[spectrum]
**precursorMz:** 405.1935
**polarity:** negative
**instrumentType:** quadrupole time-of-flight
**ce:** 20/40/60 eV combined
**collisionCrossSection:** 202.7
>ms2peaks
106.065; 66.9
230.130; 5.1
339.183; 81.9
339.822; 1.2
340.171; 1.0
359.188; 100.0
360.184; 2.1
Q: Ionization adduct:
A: [M+HCOO]-
Q: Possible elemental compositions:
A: C19H25FN4O2 (-2.4 ppm), C12H25FN10S (-4.3 ppm), C21H29ClN2O (-4.3 ppm); 51 CHNOPSFCl formulas within 10 ppm
Q: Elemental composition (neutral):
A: C19H25FN4O2
Q: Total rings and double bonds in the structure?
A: 9
Q: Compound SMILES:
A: Cc1ccc(CC(=O)NCC2CC(F)CN2Cc2c(C)noc2C)cn1
